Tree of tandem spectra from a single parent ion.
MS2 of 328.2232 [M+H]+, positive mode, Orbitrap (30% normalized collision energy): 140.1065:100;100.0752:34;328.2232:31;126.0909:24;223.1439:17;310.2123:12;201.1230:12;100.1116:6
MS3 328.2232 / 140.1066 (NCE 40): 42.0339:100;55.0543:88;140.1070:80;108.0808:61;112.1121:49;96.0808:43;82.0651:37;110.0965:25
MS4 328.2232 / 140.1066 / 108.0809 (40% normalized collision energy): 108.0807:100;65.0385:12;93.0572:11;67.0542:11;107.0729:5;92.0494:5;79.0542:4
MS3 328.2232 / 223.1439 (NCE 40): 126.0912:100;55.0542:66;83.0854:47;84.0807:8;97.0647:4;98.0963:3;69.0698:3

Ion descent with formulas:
C16H30N3O4+, minus C8H16N2O3 gives C8H14NO+, minus CH4O gives C7H10N+
C16H30N3O4+, minus C4H11NO2 gives C12H19N2O2+
Question: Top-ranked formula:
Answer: C16H29N3O4
Question: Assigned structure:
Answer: CC1CCN(C(=O)C(=O)NCC(C)(O)CN2CCOCC2)CC1
